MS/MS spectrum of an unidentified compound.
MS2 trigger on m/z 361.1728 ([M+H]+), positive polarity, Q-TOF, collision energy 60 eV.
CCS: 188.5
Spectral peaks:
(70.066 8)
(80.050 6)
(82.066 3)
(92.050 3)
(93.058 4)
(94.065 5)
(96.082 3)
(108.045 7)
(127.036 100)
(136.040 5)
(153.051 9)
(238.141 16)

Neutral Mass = 360.1649
Precursor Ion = C20H23F2N2O2+
Fragments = 238.141 C14H18F2N+; 153.051 C9H7F2+; 136.040 C7H6NO2+; 127.036 C7H5F2+; 108.045 C6H6NO+; 94.065 C6H8N+; 93.058 C6H7N+; 70.066 C4H8N+
Formula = C20H22F2N2O2
Rdbe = 10
Groups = carboxylic acid; tertiary amine; benzene ring; pyridine; piperidine; aryl fluoride
Smiles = c1ccc(C(=O)O)c(CN2CCC(CCc3ccc(F)cc3F)CC2)n1
